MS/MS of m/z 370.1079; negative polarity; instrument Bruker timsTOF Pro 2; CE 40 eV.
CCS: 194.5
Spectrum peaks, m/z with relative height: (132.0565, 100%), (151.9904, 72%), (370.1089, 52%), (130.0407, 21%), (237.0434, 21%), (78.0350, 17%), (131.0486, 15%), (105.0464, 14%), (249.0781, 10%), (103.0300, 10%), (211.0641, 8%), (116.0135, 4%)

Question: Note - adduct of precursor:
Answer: [M-H]-
Question: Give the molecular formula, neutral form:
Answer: C18H18ClN5O2
Question: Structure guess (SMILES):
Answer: CCCNC(=O)c1ccc(NC(=O)c2cncc3ncn(C)c23)cc1Cl
